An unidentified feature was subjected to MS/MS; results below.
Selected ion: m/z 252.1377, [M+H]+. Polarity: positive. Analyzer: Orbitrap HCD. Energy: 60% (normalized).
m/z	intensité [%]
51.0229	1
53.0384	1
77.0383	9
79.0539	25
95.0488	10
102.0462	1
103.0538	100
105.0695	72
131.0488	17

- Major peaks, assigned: 131.0488 C9H7O+, 105.0695 C8H9+, 103.0538 C8H7+, 79.0539 C6H7+, 77.0383 C6H5+
- Can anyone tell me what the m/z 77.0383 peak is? C6H5+
- Key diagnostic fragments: 77.0383 = phenyl
- Which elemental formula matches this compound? C17H17NO
- Which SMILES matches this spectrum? O=C(C=Cc1ccccc1)NCCc1ccccc1
- Which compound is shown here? N-Phenethylcinnamamide
